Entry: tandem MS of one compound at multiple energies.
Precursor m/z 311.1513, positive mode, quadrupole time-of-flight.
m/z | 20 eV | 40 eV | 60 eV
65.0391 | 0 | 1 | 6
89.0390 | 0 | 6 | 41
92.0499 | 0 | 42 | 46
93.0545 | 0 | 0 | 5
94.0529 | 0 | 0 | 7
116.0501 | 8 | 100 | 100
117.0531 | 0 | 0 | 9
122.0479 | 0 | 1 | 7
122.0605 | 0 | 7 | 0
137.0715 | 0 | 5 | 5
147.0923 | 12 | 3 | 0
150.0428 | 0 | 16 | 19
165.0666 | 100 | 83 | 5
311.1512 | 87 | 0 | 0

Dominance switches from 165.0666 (C8H9N2O2+) to 116.0501 (C8H6N+) across the collision energy range.
{"adduct": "[M+H]+", "fragments": "165.0666 C8H9N2O2+; 150.0428 C7H6N2O2+; 147.0923 C9H11N2+; 116.0501 C8H6N+; 92.0499 C6H6N+; 89.0390 C7H5+", "formula": "C17H18N4O2", "name": "1-[(4-cyanophenyl)methyl]-3-(3-methoxy-6-methylpyridin-2-yl)-1-methylurea", "smiles": "COc1ccc(C)nc1NC(=O)N(C)Cc1ccc(C#N)cc1"}
